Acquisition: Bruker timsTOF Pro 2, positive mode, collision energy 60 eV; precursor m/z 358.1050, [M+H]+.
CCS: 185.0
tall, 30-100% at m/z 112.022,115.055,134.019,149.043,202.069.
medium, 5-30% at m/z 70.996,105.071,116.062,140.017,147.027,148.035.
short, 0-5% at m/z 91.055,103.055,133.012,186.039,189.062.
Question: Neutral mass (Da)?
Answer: 357.0970
Question: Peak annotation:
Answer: 202.069 C12H12NS+; 189.062 C11H11NS+; 186.039 C11H8NS+; 140.017 C6H6NOS+; 112.022 C5H6NS+
Question: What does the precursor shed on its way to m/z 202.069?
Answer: C6H8N2OS
Question: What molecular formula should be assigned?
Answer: C18H19N3OS2
Question: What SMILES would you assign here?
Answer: C(Cc1nc(-c2ccccc2)c(C)s1)NC(=O)c1sc(C)nc1C
